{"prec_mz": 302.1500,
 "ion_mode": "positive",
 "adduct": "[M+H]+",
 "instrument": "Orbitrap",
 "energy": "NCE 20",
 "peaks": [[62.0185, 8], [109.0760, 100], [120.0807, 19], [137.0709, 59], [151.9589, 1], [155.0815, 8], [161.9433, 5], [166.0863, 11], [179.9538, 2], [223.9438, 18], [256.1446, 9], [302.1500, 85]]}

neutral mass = 301.1426
precursor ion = C16H20N3O3+
fragments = 256.1446 C15H18N3O+; 166.0863 C9H12NO2+; 137.0709 C7H9N2O+; 120.0807 C8H10N+; 109.0760 C6H9N2+
neutral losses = CH2O2 (formic acid (or H2O + CO)) to 256.1446
diagnostic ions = 120.0807 = phenylalanine immonium
formula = C16H19N3O3
rdbe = 9
groups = carboxylic acid; amide; benzene ring; pyrazole
smiles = Cc1n[nH]c(C)c1CC(=O)NC(Cc1ccccc1)C(=O)O
